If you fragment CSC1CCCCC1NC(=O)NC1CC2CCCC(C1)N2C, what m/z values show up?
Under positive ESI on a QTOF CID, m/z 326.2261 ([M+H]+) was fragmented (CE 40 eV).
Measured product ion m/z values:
strong (>30%): 181.1342 [C10H17N2O+]
medium (5-30%): 138.1288 [C9H16N+] 326.2273 [C17H32N3OS+] 129.0743 [C7H13S+] 81.0711 [C6H9+] 146.1009 [C7H16NS+] 79.0557 [C6H7+] 112.1130 [C7H14N+]
weak (<5%): 124.1132 [C8H14N+] 98.0973 [C6H12N+] 107.0863 [C8H11+] 96.0815 [C6H10N+]
CCS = 190.7
